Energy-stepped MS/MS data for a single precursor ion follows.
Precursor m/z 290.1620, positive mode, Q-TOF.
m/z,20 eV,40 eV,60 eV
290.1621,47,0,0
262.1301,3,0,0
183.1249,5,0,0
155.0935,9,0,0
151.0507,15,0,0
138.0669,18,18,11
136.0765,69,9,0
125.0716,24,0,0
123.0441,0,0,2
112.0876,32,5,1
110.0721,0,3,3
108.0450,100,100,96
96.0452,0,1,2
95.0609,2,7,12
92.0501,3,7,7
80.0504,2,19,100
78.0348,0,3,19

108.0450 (C6H6NO+) rules the low-energy spectrum, and 80.0504 (C5H6N+) rules the high-energy one.
Which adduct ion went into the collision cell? [M+H]+. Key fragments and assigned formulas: 151.0507 C7H7N2O2+, 138.0669 C6H8N3O+, 136.0765 C8H10NO+, 125.0716 C6H9N2O+, 112.0876 C5H10N3+, 108.0450 C6H6NO+, 95.0609 C5H7N2+, 80.0504 C5H6N+. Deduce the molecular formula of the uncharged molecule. C14H19N5O2. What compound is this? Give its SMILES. c1(OCC)ncccc1CNC(=O)Nc1c(C)n[nH]c1C. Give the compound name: 3-(3,5-dimethyl-1H-pyrazol-4-yl)-1-[(2-ethoxypyridin-3-yl)methyl]urea.
